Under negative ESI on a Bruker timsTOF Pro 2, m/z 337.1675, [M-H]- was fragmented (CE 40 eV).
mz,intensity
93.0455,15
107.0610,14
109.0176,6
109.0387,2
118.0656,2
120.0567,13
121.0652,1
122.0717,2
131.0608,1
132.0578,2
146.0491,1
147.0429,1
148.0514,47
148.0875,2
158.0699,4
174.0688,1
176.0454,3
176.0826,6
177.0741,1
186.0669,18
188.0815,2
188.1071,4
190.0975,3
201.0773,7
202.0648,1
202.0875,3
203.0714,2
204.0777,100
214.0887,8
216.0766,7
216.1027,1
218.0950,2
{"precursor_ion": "C19H21N4O2-", "fragments": "216.0766 C11H10N3O2-, 204.0777 C10H10N3O2-, 201.0773 C10H9N4O-, 186.0669 C10H8N3O-, 148.0514 C7H6N3O-, 120.0567 C6H6N3-, 107.0610 C6H7N2-, 93.0455 C5H5N2-", "formula": "C19H22N4O2", "rdbe": "11", "groups": "amide; lactam; benzene ring; pyrimidine", "smiles": "Cc1nccc(CNC(=O)C2CC(=O)N(C(C)c3ccccc3)C2)n1"}
